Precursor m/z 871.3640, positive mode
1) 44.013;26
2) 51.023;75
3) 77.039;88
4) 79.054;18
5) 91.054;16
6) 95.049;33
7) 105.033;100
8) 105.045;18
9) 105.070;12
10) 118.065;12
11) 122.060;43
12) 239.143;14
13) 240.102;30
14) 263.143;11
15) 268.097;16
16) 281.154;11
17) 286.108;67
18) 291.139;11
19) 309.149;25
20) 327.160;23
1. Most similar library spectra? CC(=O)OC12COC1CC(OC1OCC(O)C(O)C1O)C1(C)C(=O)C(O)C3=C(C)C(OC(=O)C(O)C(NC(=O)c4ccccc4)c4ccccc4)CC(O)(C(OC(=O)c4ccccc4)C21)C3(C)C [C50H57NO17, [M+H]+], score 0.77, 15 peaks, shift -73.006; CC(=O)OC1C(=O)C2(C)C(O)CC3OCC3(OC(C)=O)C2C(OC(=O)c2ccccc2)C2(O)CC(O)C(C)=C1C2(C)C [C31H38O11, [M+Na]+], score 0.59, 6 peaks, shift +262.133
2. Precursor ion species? [M+NH4]+
3. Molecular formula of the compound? C47H51NO14
4. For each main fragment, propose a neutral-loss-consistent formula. 286.108 C16H16NO4+, 122.060 C7H8NO+, 105.033 C7H5O+, 95.049 C6H7O+, 77.039 C6H5+
5. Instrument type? Orbitrap ID-X, MSn scans merged into one pseudo-MS2
6. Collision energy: NCE 20/30/40/60 merged
